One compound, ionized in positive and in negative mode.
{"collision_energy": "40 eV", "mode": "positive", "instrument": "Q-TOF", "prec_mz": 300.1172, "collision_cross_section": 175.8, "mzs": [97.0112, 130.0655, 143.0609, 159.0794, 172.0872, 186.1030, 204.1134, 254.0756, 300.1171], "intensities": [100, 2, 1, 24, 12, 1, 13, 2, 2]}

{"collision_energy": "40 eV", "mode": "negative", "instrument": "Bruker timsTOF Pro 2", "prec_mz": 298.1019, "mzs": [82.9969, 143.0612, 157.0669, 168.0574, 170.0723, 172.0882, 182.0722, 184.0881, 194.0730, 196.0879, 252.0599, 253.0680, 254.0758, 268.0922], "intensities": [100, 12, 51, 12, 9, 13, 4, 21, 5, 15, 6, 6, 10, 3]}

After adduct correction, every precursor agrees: 299.1099 from 300.1172 as [M+H]+; 299.1092 from 298.1019 as [M-H]-.
Q: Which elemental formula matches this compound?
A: C16H17N3OS
Q: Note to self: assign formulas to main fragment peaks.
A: from the [M+H]+ precursor, 204.1134 C11H14N3O+, 172.0872 C10H10N3+, 97.0112 C5H5S+
Q: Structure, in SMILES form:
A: OCCn1nc(-c2ccccc2)cc1NCc1ccsc1
